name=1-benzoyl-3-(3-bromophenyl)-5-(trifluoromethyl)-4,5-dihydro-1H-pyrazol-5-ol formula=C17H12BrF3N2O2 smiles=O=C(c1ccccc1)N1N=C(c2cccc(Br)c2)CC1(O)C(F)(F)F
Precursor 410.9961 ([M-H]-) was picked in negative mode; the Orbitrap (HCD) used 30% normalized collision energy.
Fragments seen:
(410.9934, 8%); (340.9917, 84%); (297.0021, 30%); (211.0478, 70%); (198.9388, 100%); (78.9182, 39%); (68.9952, 7%)
